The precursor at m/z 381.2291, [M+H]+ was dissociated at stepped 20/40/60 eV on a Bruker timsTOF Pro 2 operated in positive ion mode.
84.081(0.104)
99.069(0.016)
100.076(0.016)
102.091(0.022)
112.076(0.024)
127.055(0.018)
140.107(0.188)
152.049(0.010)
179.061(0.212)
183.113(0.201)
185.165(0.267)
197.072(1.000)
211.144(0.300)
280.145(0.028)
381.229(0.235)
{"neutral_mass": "380.2212", "candidate_formulas": "C22H28N4O2 (+1.6 ppm), C22H36OS2 (+2.8 ppm), C17H26F2N8 (-8.0 ppm); 43 CHNOPSFCl formulas within 10 ppm", "formula": "C22H28N4O2", "fragments": "211.144 C11H19N2O2+; 197.072 C12H9N2O+; 185.165 C10H21N2O+; 183.113 C9H15N2O2+; 179.061 C12H7N2+", "diagnostic_ions": "84.081 = tetrahydropyridinium (piperidine type)", "smiles": "CC1CN(C2CCN(C(=O)Nc3cccnc3-c3ccccc3)CC2)CCO1"}
